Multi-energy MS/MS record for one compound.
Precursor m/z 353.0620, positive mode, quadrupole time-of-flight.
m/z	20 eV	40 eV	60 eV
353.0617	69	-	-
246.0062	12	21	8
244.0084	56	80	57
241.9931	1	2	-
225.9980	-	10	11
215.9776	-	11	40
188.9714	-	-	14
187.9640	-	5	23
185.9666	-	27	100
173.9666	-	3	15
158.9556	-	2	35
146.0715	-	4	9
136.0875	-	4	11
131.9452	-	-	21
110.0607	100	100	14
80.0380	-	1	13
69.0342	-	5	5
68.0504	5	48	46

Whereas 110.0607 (C6H8NO+) is the most intense fragment under gentle conditions, 185.9666 (C5H5BrN3+) prevails under harsh ones.
Q: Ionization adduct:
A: [M+H]+
Q: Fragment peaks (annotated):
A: 244.0084 C8H11BrN3O+; 225.9980 C8H9BrN3+; 215.9776 C6H7BrN3O+; 185.9666 C5H5BrN3+; 173.9666 C4H5BrN3+; 158.9556 C4H4BrN2+; 136.0875 C7H10N3+; 110.0607 C6H8NO+
Q: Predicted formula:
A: C14H17BrN4O2
Q: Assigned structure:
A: Cc1noc(C)c1COC1CCN(c2ncncc2Br)C1
